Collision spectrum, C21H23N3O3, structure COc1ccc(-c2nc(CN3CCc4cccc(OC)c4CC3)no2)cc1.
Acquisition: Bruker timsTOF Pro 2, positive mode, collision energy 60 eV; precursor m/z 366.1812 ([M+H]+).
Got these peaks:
**S, >30%** 91.0549 / 121.0654 / 131.0498 / 146.0723 / 160.0767 / 161.0958 / 190.1231
**M, 5-30%** 129.0702
CCS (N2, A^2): 191.5
